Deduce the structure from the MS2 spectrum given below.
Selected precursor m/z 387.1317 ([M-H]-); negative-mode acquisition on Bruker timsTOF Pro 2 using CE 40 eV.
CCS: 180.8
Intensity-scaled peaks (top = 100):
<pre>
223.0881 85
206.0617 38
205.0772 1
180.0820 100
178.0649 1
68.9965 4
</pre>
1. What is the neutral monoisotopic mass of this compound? 388.1399
2. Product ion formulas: 223.0881 C14H11N2O-; 206.0617 C14H8NO-; 180.0820 C13H10N-; 68.9965 CF3-
3. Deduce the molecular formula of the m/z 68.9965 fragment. CF3-
4. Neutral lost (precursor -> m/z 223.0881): C7H7F3O
5. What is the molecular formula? C21H19F3N2O2
6. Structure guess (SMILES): c1(CC(=O)N2CC3CC2CC3(O)C(F)(F)F)cccc2c1[nH]c1ccccc12
